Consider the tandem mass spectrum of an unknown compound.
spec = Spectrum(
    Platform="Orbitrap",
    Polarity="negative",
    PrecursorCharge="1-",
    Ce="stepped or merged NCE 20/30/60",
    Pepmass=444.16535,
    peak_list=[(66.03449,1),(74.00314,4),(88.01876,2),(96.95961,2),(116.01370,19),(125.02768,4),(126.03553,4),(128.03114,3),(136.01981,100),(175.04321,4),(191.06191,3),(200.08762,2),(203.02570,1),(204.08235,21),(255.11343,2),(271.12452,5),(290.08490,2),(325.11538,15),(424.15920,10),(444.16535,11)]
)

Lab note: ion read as [M-H]-, so M = 444.16535 + 1.0073 = 445.1726 Da.
89 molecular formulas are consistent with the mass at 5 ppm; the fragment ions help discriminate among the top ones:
C13H24F4N9O2P -0.1 ppm, 99%
C22H22F3N5O2 +0.2 ppm, 99%
C24H28FNO4S +0.7 ppm, 99%
C24H26ClF2N3O -1.4 ppm, 98%
C20H27N7OS2 +1.7 ppm, 93%
Tied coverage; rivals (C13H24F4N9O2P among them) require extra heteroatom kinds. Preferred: C22H22F3N5O2, +0.2 ppm, RDBE 13.
Fragment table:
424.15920 C22H20F2N5O2-, loss of hydrogen fluoride (FH)
116.01370 C7H2NO-, loss of C15H19F3N4O
Identified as CCc1c(C(=O)N(CC)CC(=O)Nc2c(F)cccc2F)nnn1Cc1ccc(F)cc1 (molecular formula C22H22F3N5O2).
